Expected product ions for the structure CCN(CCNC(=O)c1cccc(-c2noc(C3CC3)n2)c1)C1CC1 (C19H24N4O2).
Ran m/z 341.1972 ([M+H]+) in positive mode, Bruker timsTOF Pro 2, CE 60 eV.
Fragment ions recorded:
>30%:
69.0332,117.0448,145.0401,146.0241,185.0716,189.0663,213.0666
5-30%:
88.0307,90.0338,102.0339,115.0545,118.0289,130.0291,130.0650,142.0527,144.0324,157.0758,173.0711,188.0822,256.1083
